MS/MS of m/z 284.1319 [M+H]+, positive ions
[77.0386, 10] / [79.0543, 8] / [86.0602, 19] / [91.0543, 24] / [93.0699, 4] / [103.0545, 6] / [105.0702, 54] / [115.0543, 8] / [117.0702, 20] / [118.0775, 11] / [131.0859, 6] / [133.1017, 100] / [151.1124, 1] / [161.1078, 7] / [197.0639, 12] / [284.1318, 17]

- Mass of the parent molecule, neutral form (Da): 283.1242
- Formula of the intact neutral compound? C14H21NO3S
- For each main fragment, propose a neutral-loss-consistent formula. 197.0639 C10H13O2S+; 133.1017 C10H13+; 117.0702 C9H9+; 91.0543 C7H7+; 86.0602 C4H8NO+
- Which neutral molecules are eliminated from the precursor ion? C4H9NO (morpholine) to 197.0639
- What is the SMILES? Cc1ccc(C(C)C)cc1S(=O)(=O)N1CCOCC1
- Structure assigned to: 4-[2-methyl-5-(propan-2-yl)benzenesulfonyl]morpholine
- Instrument: Bruker timsTOF Pro 2
- CE: stepped 20/40/60 eV
- Collision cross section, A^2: 162.4
